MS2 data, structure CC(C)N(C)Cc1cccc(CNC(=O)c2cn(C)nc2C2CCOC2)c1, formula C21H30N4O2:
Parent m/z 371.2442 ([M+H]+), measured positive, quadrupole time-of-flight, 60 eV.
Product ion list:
77.040 = 15%; 79.056 = 15%; 80.051 = 6%; 92.051 = 3%; 94.066 = 8%; 95.061 = 3%; 103.055 = 14%; 105.071 = 100%; 108.046 = 5%; 121.077 = 12%; 149.072 = 17%; 151.088 = 3%
CCS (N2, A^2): 185.6
